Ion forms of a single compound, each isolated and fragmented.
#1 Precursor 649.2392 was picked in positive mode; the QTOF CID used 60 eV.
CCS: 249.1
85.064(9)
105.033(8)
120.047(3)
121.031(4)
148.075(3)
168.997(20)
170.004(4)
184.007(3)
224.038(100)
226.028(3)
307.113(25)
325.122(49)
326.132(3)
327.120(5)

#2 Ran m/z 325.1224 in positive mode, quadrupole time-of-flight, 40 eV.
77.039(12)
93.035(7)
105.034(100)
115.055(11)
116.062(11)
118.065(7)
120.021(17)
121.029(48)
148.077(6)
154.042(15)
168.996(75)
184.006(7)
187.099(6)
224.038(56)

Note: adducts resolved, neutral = 324.1160 from 649.2392 as [2M+H]+; 324.1151 from 325.1224 as [M+H]+.
formula: C15H20N2O4S
fragments: from the [M+H]+ precursor, 224.038 C10H10NO3S+, 168.996 C7H5O3S+, 154.042 C11H6O+, 105.034 C7H5O+, 77.039 C6H5+
smiles: C=CCNS(=O)(=O)c1cccc(C(=O)NC2CCCOC2)c1
